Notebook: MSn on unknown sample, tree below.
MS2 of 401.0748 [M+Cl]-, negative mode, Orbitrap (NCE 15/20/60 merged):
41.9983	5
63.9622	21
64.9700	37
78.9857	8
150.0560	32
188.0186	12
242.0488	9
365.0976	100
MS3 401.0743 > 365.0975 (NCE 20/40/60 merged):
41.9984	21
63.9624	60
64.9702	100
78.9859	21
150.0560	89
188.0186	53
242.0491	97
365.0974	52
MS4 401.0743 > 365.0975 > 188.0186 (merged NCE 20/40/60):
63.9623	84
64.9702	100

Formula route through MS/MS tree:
C17H19ClFN2O4S- -(ClH)-> C17H18FN2O4S- -(C10H11NO2)-> C7H7FNO2S-
- MolecularFormula: C17H19FN2O4S
- Predicted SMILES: O=C(NCCS(=O)(=O)NCc1ccc(F)cc1)c1cccc(OC)c1
